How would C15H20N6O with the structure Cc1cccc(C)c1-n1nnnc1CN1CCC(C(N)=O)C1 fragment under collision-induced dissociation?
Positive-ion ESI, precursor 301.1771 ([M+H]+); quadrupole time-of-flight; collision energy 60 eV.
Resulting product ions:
68.0505 <0.12> 69.0332 <0.08> 70.0654 <0.50> 77.0376 <0.05> 82.0647 <0.32> 98.0602 <1.00> 127.0867 <0.38>
